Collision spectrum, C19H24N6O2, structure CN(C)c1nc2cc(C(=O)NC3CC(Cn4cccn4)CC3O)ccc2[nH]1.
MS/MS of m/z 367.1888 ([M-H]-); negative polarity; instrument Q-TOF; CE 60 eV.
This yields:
160.088 100 C9H10N3-
185.084 77 C10H9N4-
145.065 69
159.080 32
144.057 28 C8H6N3-
351.158 14 C18H19N6O2-
203.093 10 C10H11N4O-
170.062 7
215.092 6 C11H11N4O-
170.056 5
117.046 4 C7H5N2-
237.116 3 C14H13N4-
CCS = 202.3
